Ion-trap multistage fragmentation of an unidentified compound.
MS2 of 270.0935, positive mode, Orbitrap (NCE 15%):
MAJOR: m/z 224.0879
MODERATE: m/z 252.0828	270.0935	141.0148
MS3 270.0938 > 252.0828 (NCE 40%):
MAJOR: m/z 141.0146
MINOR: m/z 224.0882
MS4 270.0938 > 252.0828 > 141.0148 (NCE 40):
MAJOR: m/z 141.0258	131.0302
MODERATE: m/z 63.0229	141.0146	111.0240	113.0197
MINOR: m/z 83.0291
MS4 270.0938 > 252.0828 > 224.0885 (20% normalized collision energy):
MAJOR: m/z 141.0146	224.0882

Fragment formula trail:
C13H14F2NO3+ -(H2O)-> C13H12F2NO2+ -(C6H9NO)-> C7H3F2O+
C13H14F2NO3+ -(H2O)-> C13H12F2NO2+ -(CO)-> C12H12F2NO+
By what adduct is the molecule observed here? [M+H]+. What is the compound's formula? C13H13F2NO3. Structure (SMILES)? O=C(NC1(C(=O)O)CCCC1)c1cc(F)ccc1F.
